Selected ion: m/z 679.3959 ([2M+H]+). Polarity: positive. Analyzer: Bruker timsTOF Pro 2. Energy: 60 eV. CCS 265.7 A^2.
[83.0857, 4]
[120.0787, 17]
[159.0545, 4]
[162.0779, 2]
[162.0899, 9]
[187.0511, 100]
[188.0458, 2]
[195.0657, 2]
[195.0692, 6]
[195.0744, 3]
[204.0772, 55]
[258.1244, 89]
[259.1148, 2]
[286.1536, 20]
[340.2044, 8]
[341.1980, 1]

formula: C20H25N3O2
fragments: 258.1244 C14H16N3O2+, 204.0772 C10H10N3O2+, 187.0511 C10H7N2O2+
smiles: Cc1nnc(-c2cccc(C(=O)N(CC3CC3)C3CCCCC3)c2)o1
